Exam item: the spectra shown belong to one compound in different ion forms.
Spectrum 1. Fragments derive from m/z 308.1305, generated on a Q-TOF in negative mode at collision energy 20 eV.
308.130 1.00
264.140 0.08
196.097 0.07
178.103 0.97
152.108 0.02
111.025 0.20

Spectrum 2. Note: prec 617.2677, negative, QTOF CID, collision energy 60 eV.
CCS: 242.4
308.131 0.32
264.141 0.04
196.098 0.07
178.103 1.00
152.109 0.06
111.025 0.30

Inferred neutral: 309.1378 from 308.1305 as [M-H]-; 309.1375 from 617.2677 as [2M-H]-
Question: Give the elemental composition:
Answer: C16H20FNO4
Question: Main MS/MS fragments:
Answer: from the [M-H]- precursor, 264.140 C15H19FNO2-, 196.097 C10H14NO3-, 178.103 C11H13FN-, 111.025 C6H4FO-
Question: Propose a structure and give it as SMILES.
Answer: CC(C)(Oc1ccc(F)cc1)C(=O)N1CCCC(C(=O)O)C1
